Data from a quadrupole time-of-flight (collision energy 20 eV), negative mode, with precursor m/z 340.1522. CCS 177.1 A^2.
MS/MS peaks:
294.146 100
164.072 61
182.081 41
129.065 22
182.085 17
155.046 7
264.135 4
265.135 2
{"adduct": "[M+HCOO]-", "candidate_formulas": "C14H21N3O4 (+2.7 ppm), C12H23F2N3OS (+3.4 ppm), C8H22N7O3P (+6.2 ppm); 20 CHNOPSFCl formulas within 10 ppm", "formula": "C14H21N3O4", "fragments": "294.146 C14H20N3O4-, 164.072 C9H10NO2-, 129.065 C5H9N2O2-", "smiles": "CCc1noc(CC)c1CC(=O)N1CCOCC1C(N)=O"}
